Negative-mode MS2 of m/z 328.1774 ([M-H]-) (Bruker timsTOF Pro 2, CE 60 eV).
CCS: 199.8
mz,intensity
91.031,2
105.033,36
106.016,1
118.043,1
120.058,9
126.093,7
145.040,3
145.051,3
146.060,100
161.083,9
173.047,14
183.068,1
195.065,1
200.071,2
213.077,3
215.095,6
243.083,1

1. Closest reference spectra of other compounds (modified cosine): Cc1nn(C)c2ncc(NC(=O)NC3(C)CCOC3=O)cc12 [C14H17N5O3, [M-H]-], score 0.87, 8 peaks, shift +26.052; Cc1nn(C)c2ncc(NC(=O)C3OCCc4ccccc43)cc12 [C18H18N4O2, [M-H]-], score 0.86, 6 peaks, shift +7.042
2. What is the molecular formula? C17H23N5O2
3. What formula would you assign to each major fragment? 215.095 C11H11N4O-; 173.047 C8H5N4O-; 161.083 C8H9N4-; 126.093 C7H12NO-; 105.033 C7H5O-
4. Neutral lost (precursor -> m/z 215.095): C6H11NO
5. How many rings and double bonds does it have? 9
6. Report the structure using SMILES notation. Cc1nn(C)c2ncc(NC(=O)C3CC(=O)N(CC(C)C)C3)cc12
